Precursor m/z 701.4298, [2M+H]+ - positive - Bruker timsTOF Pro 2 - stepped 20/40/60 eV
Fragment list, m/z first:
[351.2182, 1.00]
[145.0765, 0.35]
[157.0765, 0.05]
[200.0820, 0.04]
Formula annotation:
C21H26N4O
Fragment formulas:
351.2182 C21H27N4O+, 157.0765 C10H9N2+, 145.0765 C9H9N2+
Structure, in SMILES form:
O=C(NCc1cnn(-c2ccccc2)c1)NC1CC2CC1C1CCCC21
